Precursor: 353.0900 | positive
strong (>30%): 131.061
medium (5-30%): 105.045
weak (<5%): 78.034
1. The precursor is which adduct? [M+H]+
2. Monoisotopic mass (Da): 352.0816
3. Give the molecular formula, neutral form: C18H16N4S2
4. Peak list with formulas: 131.061 C8H7N2+
5. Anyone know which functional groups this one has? thioether, pyridine, thiophene, imidazole, pyrimidine
6. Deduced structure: c1nc(SCc2cn3ccccc3n2)c2c3c(sc2n1)CCCC3
7. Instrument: Bruker timsTOF Pro 2
8. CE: 40 eV
9. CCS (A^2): 182.0
